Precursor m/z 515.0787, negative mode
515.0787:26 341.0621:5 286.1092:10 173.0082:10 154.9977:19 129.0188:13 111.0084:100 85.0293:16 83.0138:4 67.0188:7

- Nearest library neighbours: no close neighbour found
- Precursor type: [M-H]-
- State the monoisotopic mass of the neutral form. 516.0874
- Assigned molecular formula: C20H23BCl2N2O9
- Product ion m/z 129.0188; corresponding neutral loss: C15H17BCl2N2O5
- Which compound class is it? Benzenoids > Benzene and substituted derivatives > Benzoic acids and derivatives
- Anyone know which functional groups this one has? carboxylic acid, lactone, amide, benzene ring, aryl chloride
- Output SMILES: CC(C)CC(NC(=O)CNC(=O)c1cc(Cl)ccc1Cl)B1OC(=O)C(CC(=O)O)(CC(=O)O)O1
- Putative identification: Ixazomib
- Which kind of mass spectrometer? Orbitrap ID-X
- Energy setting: stepped or merged NCE 20/30/60
